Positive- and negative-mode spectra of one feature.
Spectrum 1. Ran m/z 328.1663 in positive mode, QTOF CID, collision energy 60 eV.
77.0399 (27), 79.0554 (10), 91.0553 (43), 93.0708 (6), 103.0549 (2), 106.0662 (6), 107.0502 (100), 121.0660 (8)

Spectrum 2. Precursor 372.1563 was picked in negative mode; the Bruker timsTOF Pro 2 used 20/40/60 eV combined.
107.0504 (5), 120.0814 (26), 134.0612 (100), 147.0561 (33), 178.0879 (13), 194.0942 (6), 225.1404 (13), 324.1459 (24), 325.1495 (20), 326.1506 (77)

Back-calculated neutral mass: 327.1590 from 328.1663 as [M+H]+, 327.1581 from 372.1563 as [M+HCOO]-.
Formula	C18H21N3O3
Fragments	from the [M+HCOO]- precursor, 326.1506 C18H20N3O3-; 178.0879 C10H12NO2-; 147.0561 C8H7N2O-; 134.0612 C8H8NO-; 120.0814 C8H10N-
Smiles	CNC(=O)COc1cccc(CNC(C(N)=O)c2ccccc2)c1
